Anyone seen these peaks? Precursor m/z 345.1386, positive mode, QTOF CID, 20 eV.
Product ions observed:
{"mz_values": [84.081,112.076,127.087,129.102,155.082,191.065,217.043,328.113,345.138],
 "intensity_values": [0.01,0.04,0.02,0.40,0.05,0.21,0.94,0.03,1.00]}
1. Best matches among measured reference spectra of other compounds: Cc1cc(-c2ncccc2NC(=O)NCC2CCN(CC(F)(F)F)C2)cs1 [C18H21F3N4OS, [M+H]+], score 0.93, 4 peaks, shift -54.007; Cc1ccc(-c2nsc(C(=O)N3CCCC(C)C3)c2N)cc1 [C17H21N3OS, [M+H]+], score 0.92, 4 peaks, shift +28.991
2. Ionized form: [M+H]+
3. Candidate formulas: C17H20N4O2S (+1.8 ppm), C13H25FO7S (+2.4 ppm), C11H20ClF3N6O (-7.5 ppm), C15H19F3N4S (+8.9 ppm); 72 CHNOPSFCl formulas within 10 ppm
4. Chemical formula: C17H20N4O2S
5. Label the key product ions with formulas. 217.043 C11H9N2OS+; 191.065 C10H11N2S+; 155.082 C7H11N2O2+; 129.102 C6H13N2O+; 112.076 C6H10NO+
6. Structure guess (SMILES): Cc1cc(-c2ncccc2NC(=O)N2CCCC(C(N)=O)C2)cs1
7. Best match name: N1-[2-(5-methylthiophen-3-yl)pyridin-3-yl]piperidine-1,3-dicarboxamide
